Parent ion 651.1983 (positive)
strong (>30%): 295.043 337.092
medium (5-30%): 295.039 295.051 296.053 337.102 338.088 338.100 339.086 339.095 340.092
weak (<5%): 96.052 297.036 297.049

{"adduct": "[2M+Na]+", "formula": "C14H19ClN2O4", "instrument": "Bruker timsTOF Pro 2", "collision_energy": "60 eV", "ccs": "247.7"}
